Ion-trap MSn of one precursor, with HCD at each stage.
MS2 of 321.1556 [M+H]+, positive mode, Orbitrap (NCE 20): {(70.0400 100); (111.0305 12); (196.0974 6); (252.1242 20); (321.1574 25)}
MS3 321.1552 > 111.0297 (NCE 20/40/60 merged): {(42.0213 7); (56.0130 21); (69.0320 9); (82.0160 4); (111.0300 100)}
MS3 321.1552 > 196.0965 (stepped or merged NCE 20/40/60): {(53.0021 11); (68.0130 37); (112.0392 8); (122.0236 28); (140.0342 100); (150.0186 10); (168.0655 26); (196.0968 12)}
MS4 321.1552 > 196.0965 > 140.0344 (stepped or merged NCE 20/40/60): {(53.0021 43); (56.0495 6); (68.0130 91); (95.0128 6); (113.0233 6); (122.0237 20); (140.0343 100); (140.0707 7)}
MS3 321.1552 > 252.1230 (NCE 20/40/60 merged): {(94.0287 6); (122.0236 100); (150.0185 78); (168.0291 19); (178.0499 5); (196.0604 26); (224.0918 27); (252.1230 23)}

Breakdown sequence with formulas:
C15H21N4O4+ -(C12H18O3)-> C3H3N4O+
C15H21N4O4+ -(C5H7N3O)-> C10H14NO3+ -(C4H8)-> C6H6NO3+
C15H21N4O4+ -(C2H3N3)-> C13H18NO4+
1. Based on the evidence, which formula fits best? C15H20N4O4
2. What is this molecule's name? 3,4,5-triethoxy-N-(4H-1,2,4-triazol-4-yl)benzamide
3. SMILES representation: CCOc1cc(C(=O)Nn2cnnc2)cc(OCC)c1OCC
